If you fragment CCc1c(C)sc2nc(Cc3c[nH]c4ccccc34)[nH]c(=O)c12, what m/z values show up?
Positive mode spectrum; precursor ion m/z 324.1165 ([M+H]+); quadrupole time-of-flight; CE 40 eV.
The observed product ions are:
130.066 (27), 138.038 (8), 148.022 (7), 165.049 (7), 166.033 (23), 180.048 (86), 190.033 (36), 207.059 (100)
Collision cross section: 177.9
